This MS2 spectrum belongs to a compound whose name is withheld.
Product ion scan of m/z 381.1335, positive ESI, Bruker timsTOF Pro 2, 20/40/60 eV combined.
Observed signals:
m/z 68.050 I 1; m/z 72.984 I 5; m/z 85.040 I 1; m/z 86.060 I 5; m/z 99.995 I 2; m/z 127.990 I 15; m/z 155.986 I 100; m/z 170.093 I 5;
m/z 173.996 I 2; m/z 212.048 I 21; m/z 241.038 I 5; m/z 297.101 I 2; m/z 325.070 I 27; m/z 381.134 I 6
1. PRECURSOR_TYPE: [M+H]+
2. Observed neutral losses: C4H8 (butene) to 325.070
3. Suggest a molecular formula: C17H21ClN4O4
4. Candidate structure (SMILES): o1c(C)nnc1C1CC(O)CN1C(=O)c1cnc(OCC(C)C)c(Cl)c1
